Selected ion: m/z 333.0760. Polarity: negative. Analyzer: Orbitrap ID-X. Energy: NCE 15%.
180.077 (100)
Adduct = [M-H]-
Candidate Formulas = C15H15ClN4O3 (0.0 ppm), C14H15N4O4P (+0.6 ppm), C13H17ClF2N4S (+0.7 ppm), C14H23O3PS2 (+2.0 ppm), C13H20ClN2O4P (-4.9 ppm); 49 CHNOPSFCl formulas within 5 ppm
Formula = C15H15ClN4O3
Name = N-(2-chlorophenyl)-3-(2,6-dioxo-1,2,3,6-tetrahydropyrimidin-4-yl)pyrrolidine-1-carboxamide
Smiles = O=C(Nc1ccccc1Cl)N1CCC(c2cc(=O)[nH]c(=O)[nH]2)C1
